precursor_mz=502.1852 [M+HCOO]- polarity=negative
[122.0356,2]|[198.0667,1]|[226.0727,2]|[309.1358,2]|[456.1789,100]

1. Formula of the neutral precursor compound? C24H23N7O3
2. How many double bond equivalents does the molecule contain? 17
3. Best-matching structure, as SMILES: O=C(Cn1cnc2c(nnn2-c2ccccc2)c1=O)NCc1ccccc1CN1CCCC1=O
4. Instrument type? Orbitrap ID-X
5. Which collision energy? NCE 15
